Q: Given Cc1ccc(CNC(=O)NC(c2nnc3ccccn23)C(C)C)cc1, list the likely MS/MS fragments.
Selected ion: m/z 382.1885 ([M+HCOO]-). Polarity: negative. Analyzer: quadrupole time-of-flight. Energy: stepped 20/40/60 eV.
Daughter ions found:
{"Mz": [91.0303,118.0407,172.0392,215.0939,217.1350,336.1840],
 "abundance": [0.02,0.27,0.05,0.02,0.14,1.00],
 "annotation": ["","C6H4N3-","","C11H11N4O-","C13H17N2O-","C19H22N5O-"]}
Ion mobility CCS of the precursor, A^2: 194.8
